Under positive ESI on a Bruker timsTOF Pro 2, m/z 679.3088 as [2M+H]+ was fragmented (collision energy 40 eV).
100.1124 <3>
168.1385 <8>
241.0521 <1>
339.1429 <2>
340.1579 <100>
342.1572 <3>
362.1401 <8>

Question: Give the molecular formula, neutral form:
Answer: C17H25NO4S
Question: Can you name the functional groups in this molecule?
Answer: amide, sulfone, benzene ring, piperidine
Question: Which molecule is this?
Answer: 4-(4-methanesulfonylphenoxy)-1-(4-methylpiperidin-1-yl)butan-1-one
Question: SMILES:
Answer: CC1CCN(C(=O)CCCOc2ccc(S(C)(=O)=O)cc2)CC1
